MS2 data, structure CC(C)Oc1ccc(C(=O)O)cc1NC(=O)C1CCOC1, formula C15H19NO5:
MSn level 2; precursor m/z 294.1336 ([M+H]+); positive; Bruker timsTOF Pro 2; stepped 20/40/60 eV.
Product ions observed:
big peaks (over 30%)	136.0403 [C7H6NO2+]
mid-size peaks (5 to 30%)	252.0872 [C12H14NO5+], 234.0771 [C12H12NO4+], 178.0873 [C10H12NO2+], 154.0508 [C7H8NO3+], 108.0452 [C6H6NO+], 99.0449 [C5H7O2+], 80.0505 [C5H6N+]
CCS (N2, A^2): 169.0
